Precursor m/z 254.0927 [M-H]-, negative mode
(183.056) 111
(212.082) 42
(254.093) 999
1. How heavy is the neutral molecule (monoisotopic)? 255.1008
2. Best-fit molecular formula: C14H13N3O2
3. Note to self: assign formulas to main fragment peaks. 212.082 C12H10N3O-, 183.056 C11H7N2O-
4. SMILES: CC(=O)N1CC(C#N)C2(C1)C(=O)Nc1ccccc12
5. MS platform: Orbitrap ID-X
6. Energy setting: NCE 20
